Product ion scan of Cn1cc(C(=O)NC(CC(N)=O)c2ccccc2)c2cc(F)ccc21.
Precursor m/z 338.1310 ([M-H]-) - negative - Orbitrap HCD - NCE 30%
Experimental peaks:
# large, > 30 %
41.9981 [CNO-] 58.0293 [C2H4NO-] 146.0606 [C9H8NO-] 191.0619
# small, ≤ 5 %
338.1298 [C19H17FN3O2-]
